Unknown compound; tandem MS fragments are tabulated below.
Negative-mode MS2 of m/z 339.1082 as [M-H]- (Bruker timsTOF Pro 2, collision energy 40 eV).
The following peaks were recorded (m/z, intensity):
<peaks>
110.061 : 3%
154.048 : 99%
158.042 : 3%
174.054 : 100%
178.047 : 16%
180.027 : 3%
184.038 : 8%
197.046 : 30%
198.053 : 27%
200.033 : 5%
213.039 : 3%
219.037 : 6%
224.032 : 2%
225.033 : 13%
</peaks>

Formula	C15H15F3N4O2
Name	N-[2-methyl-5-(trifluoromethyl)phenyl]-1-(oxolan-3-yl)-1H-1,2,3-triazole-4-carboxamide
Smiles	Cc1ccc(C(F)(F)F)cc1NC(=O)c1cn(C2CCOC2)nn1
